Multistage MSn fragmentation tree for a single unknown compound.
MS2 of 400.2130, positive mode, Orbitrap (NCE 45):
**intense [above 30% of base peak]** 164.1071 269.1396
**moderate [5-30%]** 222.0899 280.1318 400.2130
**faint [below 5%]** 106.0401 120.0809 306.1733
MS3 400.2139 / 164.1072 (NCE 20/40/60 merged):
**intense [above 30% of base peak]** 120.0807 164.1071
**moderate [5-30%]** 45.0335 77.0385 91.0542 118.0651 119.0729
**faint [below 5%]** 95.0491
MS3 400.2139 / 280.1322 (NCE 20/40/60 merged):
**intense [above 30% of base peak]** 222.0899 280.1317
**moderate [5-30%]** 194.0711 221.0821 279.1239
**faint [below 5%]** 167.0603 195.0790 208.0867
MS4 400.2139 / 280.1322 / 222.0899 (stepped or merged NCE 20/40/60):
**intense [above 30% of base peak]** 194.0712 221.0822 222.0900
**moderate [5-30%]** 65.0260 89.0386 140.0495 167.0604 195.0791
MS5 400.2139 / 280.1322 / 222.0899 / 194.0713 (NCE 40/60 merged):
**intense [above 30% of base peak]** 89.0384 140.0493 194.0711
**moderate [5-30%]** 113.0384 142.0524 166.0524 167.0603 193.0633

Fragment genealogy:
C24H26N5O+, minus C14H12N4 gives C10H14NO+
C24H26N5O+, minus C8H10N gives C16H16N4O+, minus C3H6O gives C13H10N4+, minus CH2N gives C12H8N3+
adduct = [M+H]+
formula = C24H25N5O
smiles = Cc1cc(C)cc(Nc2c(-c3ccc(N4CCOCC4)cc3)nc3cnccn23)c1
name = N-(3,5-DIMETHYLPHENYL)-2-[4-(MORPHOLIN-4-YL)PHENYL]IMIDAZO[1,2-A]PYRAZIN-3-AMINE
